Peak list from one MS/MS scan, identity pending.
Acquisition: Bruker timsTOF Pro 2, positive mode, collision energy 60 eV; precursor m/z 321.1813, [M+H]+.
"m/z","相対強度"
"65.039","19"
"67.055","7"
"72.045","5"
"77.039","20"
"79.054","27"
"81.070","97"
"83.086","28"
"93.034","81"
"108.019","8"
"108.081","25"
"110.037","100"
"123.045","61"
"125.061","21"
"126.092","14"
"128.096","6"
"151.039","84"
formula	C17H24N2O4
smiles	c1c(C(=O)NC2CCC(C(N)=O)CC2)ccc(OCC)c1OC
name	N-(4-carbamoylcyclohexyl)-4-ethoxy-3-methoxybenzamide
